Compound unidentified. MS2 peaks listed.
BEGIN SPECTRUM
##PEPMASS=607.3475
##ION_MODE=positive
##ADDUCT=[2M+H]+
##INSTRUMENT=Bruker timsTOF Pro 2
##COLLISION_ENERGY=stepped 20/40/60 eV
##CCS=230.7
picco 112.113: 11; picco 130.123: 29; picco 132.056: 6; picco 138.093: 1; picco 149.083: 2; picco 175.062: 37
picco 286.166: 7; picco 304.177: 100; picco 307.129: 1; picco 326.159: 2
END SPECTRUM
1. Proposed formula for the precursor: C30H43N10O4+
2. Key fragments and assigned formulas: 304.177 C15H22N5O2+; 286.166 C15H20N5O+; 175.062 C8H7N4O+; 130.123 C7H16NO+; 112.113 C7H14N+
3. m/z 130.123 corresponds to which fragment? C7H16NO+
4. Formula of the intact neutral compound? C15H21N5O2
5. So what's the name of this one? 2-(2-hydroxypropan-2-yl)-N-({[1,2,4]triazolo[4,3-a]pyridin-3-yl}methyl)pyrrolidine-1-carboxamide
6. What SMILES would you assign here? c12ccccn1c(CNC(=O)N1CCCC1C(C)(C)O)nn2
